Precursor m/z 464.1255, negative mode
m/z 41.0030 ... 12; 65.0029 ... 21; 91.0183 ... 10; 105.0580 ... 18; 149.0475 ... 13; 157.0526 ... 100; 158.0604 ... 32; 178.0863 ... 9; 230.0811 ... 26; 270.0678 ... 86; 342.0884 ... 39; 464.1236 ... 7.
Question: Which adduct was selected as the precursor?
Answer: [M-H]-
Question: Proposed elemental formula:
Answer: C26H24ClNO5
Question: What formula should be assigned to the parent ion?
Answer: C26H23ClNO5-
Question: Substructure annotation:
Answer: ester; ketone; benzene ring; aryl chloride
Question: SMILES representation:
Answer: CCOC(=O)C1=C(C)NC2=C(C(=O)CC(c3ccc(Cl)cc3)C2)C1c1ccc2c(c1)OCO2
Question: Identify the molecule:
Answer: ethyl 4-(1,3-benzodioxol-5-yl)-7-(4-chlorophenyl)-2-methyl-5-oxo-1,4,5,6,7,8-hexahydro-3-quinolinecarboxylate
Question: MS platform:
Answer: Orbitrap ID-X, MSn scans merged into one pseudo-MS2
Question: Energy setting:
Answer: merged NCE 20/40/45/60
